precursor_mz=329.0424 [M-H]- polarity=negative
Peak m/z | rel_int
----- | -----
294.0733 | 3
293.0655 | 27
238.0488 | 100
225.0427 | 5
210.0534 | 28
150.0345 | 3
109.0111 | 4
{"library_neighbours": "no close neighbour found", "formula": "C13H10ClF3N4O", "fragments": "294.0733 C13H9F3N4O-, 293.0655 C13H8F3N4O-, 210.0534 C11H7F3N-", "neutral_losses": "Cl (a chlorine radical) to 294.0733; ClH (hydrogen chloride) to 293.0655", "groups": "amide; benzene ring; trifluoromethyl; aryl chloride", "smiles": "n1c[nH]c(NC(=O)C2(c3cc(C(F)(F)F)ccc3Cl)CC2)n1", "name": "1-[2-chloro-5-(trifluoromethyl)phenyl]-N-(4H-1,2,4-triazol-3-yl)cyclopropane-1-carboxamide", "instrument": "Bruker timsTOF Pro 2", "collision_energy": "40 eV", "ccs": "169.2"}
